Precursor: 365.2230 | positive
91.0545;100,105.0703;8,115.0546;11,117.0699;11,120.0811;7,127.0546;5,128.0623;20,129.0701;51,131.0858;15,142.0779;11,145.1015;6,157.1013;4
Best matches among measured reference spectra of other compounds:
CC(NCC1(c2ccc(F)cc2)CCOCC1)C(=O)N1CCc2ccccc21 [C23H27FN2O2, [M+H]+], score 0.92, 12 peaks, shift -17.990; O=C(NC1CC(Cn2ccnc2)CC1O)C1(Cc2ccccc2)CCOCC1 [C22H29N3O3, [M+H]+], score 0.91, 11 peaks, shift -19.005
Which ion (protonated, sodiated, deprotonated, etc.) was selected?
[M+H]+
What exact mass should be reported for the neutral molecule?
364.2151
Formula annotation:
C23H28N2O2
Assign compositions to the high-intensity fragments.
131.0858 C10H11+, 129.0701 C10H9+, 128.0623 C10H8+, 117.0699 C9H9+, 91.0545 C7H7+
Proposed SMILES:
CC(NCC1(c2ccccc2)CCOCC1)C(=O)N1CCc2ccccc21
Instrument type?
Bruker timsTOF Pro 2
Collision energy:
60 eV
Collision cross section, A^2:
194.8
